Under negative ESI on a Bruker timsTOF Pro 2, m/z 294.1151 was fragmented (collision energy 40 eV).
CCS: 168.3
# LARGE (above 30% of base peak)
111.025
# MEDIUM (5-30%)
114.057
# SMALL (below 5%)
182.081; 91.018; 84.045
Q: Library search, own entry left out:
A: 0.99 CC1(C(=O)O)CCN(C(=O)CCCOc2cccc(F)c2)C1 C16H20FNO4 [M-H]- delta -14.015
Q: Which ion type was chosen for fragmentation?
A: [M-H]-
Q: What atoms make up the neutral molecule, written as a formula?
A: C15H18FNO4
Q: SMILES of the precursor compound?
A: O=C(O)C1CCN(C(=O)CCCOc2ccc(F)cc2)C1
Q: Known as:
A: 1-[4-(4-fluorophenoxy)butanoyl]pyrrolidine-3-carboxylic acid
